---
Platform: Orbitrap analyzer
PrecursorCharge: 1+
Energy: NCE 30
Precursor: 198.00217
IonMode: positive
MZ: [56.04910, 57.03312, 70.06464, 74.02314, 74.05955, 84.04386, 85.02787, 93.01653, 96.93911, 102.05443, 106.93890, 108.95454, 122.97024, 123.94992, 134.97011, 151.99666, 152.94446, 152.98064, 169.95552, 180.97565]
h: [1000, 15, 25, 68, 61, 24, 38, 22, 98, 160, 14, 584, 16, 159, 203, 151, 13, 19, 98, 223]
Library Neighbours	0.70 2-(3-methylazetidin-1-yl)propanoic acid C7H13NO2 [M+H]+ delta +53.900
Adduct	[M+H]+
Formula	C5H11NO2Se
Fragments	180.97565 C5H9O2Se+; 151.99666 C4H10NSe+; 134.97011 C4H7Se+; 108.95454 C2H5Se+; 102.05443 C4H8NO2+; 74.05955 C3H8NO+; 74.02314 C2H4NO2+; 56.04910 C3H6N+
Class	Carboxylic acids and derivatives / Amino acids, peptides, and analogues
Np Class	Amino acids and Peptides / Small peptides
Groups	carboxylic acid; primary amine
Smiles	C[Se]CCC(N)C(=O)O
Name	L-selenomethionine
Reported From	Homo sapiens, Allium sativum
